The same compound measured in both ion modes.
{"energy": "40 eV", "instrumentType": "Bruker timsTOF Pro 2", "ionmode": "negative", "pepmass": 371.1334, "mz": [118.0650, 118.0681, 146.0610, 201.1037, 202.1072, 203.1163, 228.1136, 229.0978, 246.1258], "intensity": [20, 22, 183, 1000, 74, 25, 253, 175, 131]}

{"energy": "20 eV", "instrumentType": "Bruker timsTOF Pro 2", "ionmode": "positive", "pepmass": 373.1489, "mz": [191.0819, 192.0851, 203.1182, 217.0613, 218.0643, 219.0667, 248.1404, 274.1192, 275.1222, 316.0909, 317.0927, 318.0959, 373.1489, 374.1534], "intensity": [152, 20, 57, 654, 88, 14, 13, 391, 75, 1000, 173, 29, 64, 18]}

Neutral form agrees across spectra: 372.1407 from 371.1334 as [M-H]-; 372.1416 from 373.1489 as [M+H]+.
1. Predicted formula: C16H19F3N4O3
2. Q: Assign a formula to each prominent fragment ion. from the [M+H]+ precursor, 316.0909 C13H13F3N3O3+; 274.1192 C14H16N3O3+; 217.0613 C11H9N2O3+; 203.1182 C12H15N2O+; 191.0819 C10H11N2O2+
3. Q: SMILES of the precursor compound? Cc1ccc(C(=O)NC2CC2)cc1NCC(=O)NC(=O)NCC(F)(F)F
